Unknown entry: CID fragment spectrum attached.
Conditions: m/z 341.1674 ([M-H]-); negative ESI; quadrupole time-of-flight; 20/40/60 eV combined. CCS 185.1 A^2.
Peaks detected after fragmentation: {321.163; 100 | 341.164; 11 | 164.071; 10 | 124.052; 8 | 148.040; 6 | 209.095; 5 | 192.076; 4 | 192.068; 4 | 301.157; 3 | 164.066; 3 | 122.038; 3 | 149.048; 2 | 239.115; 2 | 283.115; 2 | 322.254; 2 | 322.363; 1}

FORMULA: C17H24F2N2O3
NAME: 1-[(4,4-difluorocyclohexyl)methyl]-3-[(3,4-dimethoxyphenyl)methyl]urea
SMILES: COc1ccc(CNC(=O)NCC2CCC(F)(F)CC2)cc1OC
